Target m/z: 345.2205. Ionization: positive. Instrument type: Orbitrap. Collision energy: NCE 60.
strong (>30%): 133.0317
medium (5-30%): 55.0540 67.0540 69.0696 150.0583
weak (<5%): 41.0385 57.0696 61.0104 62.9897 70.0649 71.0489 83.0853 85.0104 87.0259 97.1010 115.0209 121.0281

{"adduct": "[M+H]+", "formula": "C17H32N2O3S", "smiles": "CCCCC1CCC(CNC(=O)NCC2CCS(=O)(=O)C2)CC1"}
